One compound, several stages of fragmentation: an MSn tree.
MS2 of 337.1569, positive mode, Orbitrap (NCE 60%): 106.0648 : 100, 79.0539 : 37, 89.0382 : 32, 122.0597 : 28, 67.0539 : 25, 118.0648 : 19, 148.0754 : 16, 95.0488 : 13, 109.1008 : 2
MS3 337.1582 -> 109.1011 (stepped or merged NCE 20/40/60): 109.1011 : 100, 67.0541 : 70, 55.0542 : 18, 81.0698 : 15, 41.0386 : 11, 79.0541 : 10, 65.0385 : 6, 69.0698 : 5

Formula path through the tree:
C17H25N2O3S+ -(C9H12N2O3S)-> C8H13+
- What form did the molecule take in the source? [M+H]+
- Which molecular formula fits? C17H24N2O3S
- Connectivity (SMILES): CC(=O)NCc1ccc(S(=O)(=O)N2CC3(CCCCC3)C2)cc1
